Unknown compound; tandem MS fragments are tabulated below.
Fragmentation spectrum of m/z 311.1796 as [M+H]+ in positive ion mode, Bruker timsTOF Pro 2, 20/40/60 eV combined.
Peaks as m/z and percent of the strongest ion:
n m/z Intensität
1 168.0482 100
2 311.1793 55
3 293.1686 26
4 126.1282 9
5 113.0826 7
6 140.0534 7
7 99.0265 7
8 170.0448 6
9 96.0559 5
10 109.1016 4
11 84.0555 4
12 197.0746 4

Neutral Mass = 310.1715
Precursor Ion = C16H27N2O2S+
Fragments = 293.1686 C16H25N2OS+, 168.0482 C8H10NOS+, 140.0534 C7H10NS+, 126.1282 C8H16N+, 113.0826 C6H11NO+, 109.1016 C8H13+, 96.0559 C6H8O+, 84.0555 C5H8O+
Neutral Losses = H2O (water) to 293.1686
Formula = C16H26N2O2S
Rdbe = 5
Groups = amide; alcohol; thiazole
Name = 6,6-dimethyl-1-[2-(2-methylpropyl)-1,3-thiazole-4-carbonyl]azepan-4-ol
Smiles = CC(C)Cc1nc(C(=O)N2CCC(O)CC(C)(C)C2)cs1
